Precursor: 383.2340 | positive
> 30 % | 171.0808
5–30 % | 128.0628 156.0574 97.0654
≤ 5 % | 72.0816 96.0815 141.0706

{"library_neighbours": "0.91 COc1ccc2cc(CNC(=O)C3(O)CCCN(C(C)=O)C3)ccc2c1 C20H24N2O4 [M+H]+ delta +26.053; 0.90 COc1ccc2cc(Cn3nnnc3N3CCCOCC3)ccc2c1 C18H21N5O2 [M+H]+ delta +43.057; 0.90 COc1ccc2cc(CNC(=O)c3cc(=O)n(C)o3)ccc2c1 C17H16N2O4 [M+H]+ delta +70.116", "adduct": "[M+H]+", "formula": "C23H30N2O3", "precursor_ion": "C23H31N2O3+", "fragments": "171.0808 C12H11O+, 156.0574 C11H8O+, 128.0628 C10H8+, 97.0654 C6H9O+, 96.0815 C6H10N+, 72.0816 C4H10N+", "smiles": "COc1ccc2cccc(CC(=O)NCC3(N4CCCC4)CCOCC3)c2c1", "instrument": "Bruker timsTOF Pro 2", "collision_energy": "60 eV", "ccs": "185.7"}
